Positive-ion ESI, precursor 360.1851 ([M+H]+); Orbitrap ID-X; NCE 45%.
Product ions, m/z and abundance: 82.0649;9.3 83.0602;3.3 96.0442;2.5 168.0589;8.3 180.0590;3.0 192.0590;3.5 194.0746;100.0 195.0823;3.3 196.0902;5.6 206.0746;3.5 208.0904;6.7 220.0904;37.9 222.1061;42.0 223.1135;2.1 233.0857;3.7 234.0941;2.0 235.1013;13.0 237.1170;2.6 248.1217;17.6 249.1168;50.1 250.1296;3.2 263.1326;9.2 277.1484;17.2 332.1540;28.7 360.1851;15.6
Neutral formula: C18H25N5OS. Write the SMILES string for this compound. CSc1nc(C2CCC2)cc(N2CCN(Cc3cc(C)on3)CC2)n1.
